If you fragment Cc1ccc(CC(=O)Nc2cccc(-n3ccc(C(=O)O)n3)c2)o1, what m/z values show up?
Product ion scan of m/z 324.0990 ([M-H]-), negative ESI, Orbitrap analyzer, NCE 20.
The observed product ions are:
|M/Z|INTENSITY %|
|-----|-----|
|280.109|100|
|184.051|38|
|158.072|21|
|324.099|8|
|121.029|3|
